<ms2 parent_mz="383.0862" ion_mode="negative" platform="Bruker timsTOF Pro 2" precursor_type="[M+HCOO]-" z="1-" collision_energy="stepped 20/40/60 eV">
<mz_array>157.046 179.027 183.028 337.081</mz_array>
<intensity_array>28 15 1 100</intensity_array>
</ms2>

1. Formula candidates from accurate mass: C16H13F3N2O3 (+0.5 ppm), C11H16F2N4O4S (+5.8 ppm), C17H20FO2PS (-7.6 ppm), C14H12F6N2O (+7.7 ppm), C24H12F2 (-8.0 ppm); 101 CHNOPSFCl formulas within 10 ppm
2. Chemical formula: C16H13F3N2O3
3. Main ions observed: 337.081 C16H12F3N2O3-, 179.027 C8H4FN2O2-, 157.046 C8H7F2O-
4. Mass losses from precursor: CH2O2 (formic acid from the adduct) to 337.081
5. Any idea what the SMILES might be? NC(=O)c1cc(NC(=O)Cc2cccc(OC(F)F)c2)ccc1F
